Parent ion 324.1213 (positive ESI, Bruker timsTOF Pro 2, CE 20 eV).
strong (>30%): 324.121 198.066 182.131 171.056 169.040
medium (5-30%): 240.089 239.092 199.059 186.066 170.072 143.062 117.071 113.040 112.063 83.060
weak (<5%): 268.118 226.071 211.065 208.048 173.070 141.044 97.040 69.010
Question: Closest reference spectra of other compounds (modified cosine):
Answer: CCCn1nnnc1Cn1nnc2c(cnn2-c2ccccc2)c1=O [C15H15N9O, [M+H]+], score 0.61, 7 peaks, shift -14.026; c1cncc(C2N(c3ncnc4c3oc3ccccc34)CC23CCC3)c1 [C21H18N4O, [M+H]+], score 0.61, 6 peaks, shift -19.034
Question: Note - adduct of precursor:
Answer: [M+H]+
Question: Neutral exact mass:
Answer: 323.1131
Question: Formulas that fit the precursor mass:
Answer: C14H17F4NO3 (-1.3 ppm), C12H22NO7P (+2.0 ppm), C15H13N7O2 (+2.9 ppm); 56 CHNOPSFCl formulas within 10 ppm
Question: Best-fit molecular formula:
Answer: C15H13N7O2
Question: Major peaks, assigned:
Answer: 97.040 C4H5N2O+; 83.060 C4H7N2+
Question: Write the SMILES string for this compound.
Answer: CCc1noc(Cn2nnc3c(cnn3-c3ccccc3)c2=O)n1
